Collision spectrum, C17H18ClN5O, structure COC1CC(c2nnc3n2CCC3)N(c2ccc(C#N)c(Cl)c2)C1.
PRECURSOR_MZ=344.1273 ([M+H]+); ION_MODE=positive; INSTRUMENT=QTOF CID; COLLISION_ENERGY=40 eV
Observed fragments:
High: 203.0380. Mid: 110.0717 168.0687 235.0642.
CCS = 185.3
